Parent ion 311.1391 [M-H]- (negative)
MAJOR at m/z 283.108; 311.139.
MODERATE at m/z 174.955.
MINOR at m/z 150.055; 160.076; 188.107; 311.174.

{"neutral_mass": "312.1474", "formula": "C18H20N2O3", "fragments": "283.108 C16H15N2O3-", "smiles": "CC(=O)Nc1ccc(C2(C(=O)NCc3ccco3)CCC2)cc1", "name": "1-(4-ACETAMIDOPHENYL)-N-[(FURAN-2-YL)METHYL]CYCLOBUTANE-1-CARBOXAMIDE", "instrument": "Orbitrap ID-X", "collision_energy": "NCE 20"}
